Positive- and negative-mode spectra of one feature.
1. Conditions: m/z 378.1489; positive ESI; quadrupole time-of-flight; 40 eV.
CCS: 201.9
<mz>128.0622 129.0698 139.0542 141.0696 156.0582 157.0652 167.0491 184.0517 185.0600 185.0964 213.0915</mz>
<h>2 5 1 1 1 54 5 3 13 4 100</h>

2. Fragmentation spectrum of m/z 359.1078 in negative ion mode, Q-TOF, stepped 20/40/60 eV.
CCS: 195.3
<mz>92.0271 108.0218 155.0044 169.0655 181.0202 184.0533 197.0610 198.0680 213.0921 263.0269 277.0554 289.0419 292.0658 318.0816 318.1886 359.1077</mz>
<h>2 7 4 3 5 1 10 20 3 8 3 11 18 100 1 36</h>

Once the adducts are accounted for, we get 360.1151 from 378.1489 as [M+NH4]+, 360.1151 from 359.1078 as [M-H]-.
Question: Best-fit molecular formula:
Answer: C18H20N2O4S
Question: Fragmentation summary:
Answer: from the [M+NH4]+ precursor, 213.0915 C14H13O2+; 185.0964 C13H13O+; 185.0600 C12H9O2+; 167.0491 C12H7O+; 157.0652 C11H9O+
Question: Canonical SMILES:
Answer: CCOc1ccc(Oc2ccc(S(=O)(=O)NC(C)CC#N)cc2)cc1
